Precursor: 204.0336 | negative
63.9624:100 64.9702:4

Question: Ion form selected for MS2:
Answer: [M-H]-
Question: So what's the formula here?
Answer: C7H11NO4S
Question: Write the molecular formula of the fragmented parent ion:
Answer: C7H10NO4S-
Question: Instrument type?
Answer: Orbitrap ID-X
Question: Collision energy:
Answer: NCE 60%
